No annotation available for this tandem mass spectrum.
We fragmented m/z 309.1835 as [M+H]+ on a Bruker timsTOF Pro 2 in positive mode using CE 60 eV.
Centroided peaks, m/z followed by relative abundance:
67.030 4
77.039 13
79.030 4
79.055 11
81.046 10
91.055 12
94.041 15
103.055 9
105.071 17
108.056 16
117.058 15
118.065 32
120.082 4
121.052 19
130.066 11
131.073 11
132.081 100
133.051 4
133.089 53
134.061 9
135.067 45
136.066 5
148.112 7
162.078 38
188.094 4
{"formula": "C17H20N6", "smiles": "Cc1cccc(N2CCN(c3nccn4cnnc34)CC2)c1C"}
